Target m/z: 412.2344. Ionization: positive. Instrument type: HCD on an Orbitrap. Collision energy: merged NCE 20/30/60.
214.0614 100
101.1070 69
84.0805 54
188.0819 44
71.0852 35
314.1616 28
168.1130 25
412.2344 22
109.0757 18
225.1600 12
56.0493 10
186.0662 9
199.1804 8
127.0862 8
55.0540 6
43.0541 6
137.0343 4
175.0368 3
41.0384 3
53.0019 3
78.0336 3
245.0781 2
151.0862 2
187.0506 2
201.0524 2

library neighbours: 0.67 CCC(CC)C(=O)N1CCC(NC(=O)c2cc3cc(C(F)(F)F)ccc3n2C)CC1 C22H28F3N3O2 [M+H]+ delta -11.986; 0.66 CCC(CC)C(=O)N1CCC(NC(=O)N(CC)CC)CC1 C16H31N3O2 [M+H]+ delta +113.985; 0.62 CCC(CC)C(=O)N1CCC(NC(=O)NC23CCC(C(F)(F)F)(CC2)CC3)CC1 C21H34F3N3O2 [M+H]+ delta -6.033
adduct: [M+H]+
formula: C22H29N5O3
diagnostic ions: 84.0805 = tetrahydropyridinium (piperidine type)
groups: amide; urea; pyridine; piperidine
smiles: n1cc(NC(=O)NC2CCN(C(=O)C(CC)CC)CC2)ccc1Oc1cccnc1
